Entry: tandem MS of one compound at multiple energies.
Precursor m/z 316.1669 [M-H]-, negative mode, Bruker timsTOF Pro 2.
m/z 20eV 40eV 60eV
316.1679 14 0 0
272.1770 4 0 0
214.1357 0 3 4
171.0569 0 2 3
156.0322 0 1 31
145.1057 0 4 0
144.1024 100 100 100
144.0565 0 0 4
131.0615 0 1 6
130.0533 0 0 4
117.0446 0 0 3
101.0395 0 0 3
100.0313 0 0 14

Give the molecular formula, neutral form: C17H23N3O3
Structure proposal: Cn1nc(CC(=O)N(CC(=O)O)CC(C)(C)C)c2ccccc21
Record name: 2-[N-(2,2-dimethylpropyl)-2-(1-methyl-1H-indazol-3-yl)acetamido]acetic acid
